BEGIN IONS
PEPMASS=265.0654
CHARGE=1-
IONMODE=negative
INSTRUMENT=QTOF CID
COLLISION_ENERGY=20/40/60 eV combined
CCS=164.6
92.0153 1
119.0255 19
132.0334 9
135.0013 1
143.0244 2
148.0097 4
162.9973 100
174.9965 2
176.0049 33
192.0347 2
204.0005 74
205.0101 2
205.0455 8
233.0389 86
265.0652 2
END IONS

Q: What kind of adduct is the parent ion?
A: [M-H]-
Q: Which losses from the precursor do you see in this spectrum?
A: CH4O (methanol) to 233.0389
Q: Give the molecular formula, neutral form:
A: C12H14N2O3S
Q: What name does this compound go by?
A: methyl 2-[(5-ethoxy-1H-1,3-benzodiazol-2-yl)sulfanyl]acetate
Q: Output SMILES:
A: C(=O)(CSc1nc2cc(OCC)ccc2[nH]1)OC
